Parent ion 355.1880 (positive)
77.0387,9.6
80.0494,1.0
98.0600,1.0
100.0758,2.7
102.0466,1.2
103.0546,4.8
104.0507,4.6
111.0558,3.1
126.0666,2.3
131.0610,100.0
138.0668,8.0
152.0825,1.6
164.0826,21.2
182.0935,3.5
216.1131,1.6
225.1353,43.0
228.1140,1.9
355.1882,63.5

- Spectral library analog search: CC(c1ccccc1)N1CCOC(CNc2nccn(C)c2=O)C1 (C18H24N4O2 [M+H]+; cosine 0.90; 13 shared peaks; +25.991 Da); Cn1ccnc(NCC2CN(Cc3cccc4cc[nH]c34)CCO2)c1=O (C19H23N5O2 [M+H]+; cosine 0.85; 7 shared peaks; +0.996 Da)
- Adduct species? [M+H]+
- Empirical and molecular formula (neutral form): C18H22N6O2
- Proposed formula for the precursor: C18H23N6O2+
- How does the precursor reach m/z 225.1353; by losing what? C8H6N2
- Top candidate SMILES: c1cc(CN2CCOC(CNc3nccn(C)c3=O)C2)cc2[nH]ncc12
- Instrument: Bruker timsTOF Pro 2
- Energy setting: 20/40/60 eV combined
- Collision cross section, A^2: 181.0
